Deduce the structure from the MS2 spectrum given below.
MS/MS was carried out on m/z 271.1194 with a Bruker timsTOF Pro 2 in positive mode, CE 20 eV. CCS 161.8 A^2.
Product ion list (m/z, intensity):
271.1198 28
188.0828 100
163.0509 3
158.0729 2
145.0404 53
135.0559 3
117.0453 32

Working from [M+H]+: M = 271.1194 - 1.0073 = 270.1121 Da.
Searched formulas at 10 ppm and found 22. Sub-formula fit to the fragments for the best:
C6H16ClFN8O +0.6 ppm, 97%
C14H14N4O2 +1.7 ppm, 99%
C9H15ClN8 +4.8 ppm, 68%
Rather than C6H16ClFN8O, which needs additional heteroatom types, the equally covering C14H14N4O2 is selected (+1.7 ppm, RDBE 10).
Main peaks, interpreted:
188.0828 C10H10N3O+, loss of C4H5NO
145.0404 C8H5N2O+, loss of C6H10N2O
135.0559 C7H7N2O+, loss of C7H8N2O
117.0453 C7H5N2+, loss of C7H10N2O2
The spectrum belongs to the C14H14N4O2 compound c1(C)nc(C(=O)N(C)Cc2cc(C)on2)ccc1C#N.
